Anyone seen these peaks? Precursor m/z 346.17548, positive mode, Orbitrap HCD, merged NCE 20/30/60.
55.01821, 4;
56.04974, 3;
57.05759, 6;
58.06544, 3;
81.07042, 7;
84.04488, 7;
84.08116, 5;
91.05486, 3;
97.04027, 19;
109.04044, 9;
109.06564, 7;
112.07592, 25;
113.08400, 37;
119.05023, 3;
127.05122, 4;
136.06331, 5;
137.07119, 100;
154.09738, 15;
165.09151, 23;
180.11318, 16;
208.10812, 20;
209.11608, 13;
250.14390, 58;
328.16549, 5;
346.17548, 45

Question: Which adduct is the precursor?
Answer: [M+H]+
Question: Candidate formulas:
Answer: C18H23N3O4 (-1.9 ppm), C9H25FN7O4P (-2.2 ppm), C10H25ClFN7O3 (-2.7 ppm); 23 CHNOPSFCl formulas within 5 ppm
Question: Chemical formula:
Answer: C18H23N3O4
Question: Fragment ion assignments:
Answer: 250.14390 C14H20NO3+; 165.09151 C10H13O2+; 137.07119 C7H9N2O+; 113.08400 C6H11NO+; 112.07592 C6H10NO+
Question: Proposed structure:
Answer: CCOc1ccc(OC(C)C(=O)NCCCn2ncccc2=O)cc1
